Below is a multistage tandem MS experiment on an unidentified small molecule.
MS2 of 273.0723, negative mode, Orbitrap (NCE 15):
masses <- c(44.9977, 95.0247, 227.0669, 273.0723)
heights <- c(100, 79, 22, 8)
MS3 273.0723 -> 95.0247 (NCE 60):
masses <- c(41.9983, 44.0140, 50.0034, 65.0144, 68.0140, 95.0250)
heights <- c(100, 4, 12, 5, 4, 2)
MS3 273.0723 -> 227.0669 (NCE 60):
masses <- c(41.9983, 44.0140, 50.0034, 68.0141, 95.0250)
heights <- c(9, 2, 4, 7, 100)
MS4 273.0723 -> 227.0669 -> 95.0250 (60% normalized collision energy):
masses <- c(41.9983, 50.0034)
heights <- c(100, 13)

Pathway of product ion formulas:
C10H13N2O7- -(C6H10O6)-> C4H3N2O-
C10H13N2O7- -(CH2O2)-> C9H11N2O5- -(C5H8O4)-> C4H3N2O-
- Identify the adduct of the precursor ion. [M+HCOO]-
- What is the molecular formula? C9H12N2O5
- Which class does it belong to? Nucleosides, nucleotides, and analogues / Pyrimidine nucleosides
- Proposed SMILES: O=c1ncccn1C1OC(CO)C(O)C1O
- Identify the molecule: Zebularine
